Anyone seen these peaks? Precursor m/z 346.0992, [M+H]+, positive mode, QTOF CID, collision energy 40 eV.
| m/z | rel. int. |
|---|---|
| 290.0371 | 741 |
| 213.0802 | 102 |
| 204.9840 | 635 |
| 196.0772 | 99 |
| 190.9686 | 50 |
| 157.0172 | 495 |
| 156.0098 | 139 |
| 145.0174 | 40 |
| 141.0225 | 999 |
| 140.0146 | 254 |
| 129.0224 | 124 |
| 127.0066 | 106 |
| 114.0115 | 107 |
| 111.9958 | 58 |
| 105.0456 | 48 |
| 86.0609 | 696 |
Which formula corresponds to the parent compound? C14H20ClN3O3S
Proposed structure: O=S(=O)(NCCC1CC1)c1cnc(N2CCOCC2)c(Cl)c1
